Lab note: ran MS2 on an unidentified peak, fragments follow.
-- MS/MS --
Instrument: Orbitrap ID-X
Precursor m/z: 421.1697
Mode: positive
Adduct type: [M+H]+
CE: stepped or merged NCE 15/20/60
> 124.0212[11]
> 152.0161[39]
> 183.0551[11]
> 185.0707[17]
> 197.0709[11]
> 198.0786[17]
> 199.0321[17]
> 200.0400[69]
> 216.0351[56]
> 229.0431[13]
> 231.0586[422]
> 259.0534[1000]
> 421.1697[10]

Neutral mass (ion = [M+H]+): 421.1697 - 1.0073 = 420.1624 Da.
Note: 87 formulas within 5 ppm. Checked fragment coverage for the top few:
C23H24N4O2S +1.0 ppm, 100%
C15H20N10O5 +1.5 ppm, 97%
C20H25FN4O3S -1.7 ppm, 100%
C22H26ClFN2O3 +2.0 ppm, 97%
Rather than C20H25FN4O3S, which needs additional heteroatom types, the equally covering C23H24N4O2S is selected (+1.0 ppm, RDBE 14).
Peak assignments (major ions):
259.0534 C13H11N2O2S+, loss of C10H14N2
231.0586 C12H11N2OS+, loss of C11H14N2O
216.0351 C11H8N2OS+, loss of C12H17N2O
200.0400 C11H8N2S+, loss of C12H17N2O2
Final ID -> COc1ccccc1-c1ccc(SCC(=O)N2CCN(c3ccccc3)CC2)nn1 | C23H24N4O2S
